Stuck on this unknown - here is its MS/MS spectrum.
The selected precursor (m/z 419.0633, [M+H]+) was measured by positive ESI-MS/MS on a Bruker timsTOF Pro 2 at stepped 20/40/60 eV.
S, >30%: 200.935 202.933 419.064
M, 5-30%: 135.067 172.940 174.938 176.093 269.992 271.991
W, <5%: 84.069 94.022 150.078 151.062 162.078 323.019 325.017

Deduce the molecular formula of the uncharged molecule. C17H16BrFN6O. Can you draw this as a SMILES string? Cc1nnc2ccc(N3CCN(C(=O)c4ccc(Br)cc4F)CC3)nn12.
